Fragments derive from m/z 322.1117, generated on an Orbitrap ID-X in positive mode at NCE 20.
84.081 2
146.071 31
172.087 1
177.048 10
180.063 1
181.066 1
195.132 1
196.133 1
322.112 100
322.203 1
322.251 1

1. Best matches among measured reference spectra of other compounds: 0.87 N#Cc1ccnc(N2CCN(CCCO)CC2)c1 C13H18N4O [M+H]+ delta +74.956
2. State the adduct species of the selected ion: [M+H]+
3. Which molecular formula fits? C17H15N5S
4. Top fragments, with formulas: 177.048 C9H9N2S+, 146.071 C8H8N3+
5. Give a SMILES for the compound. N#Cc1cccc(N2CCN(c3nsc4ccccc34)CC2)n1
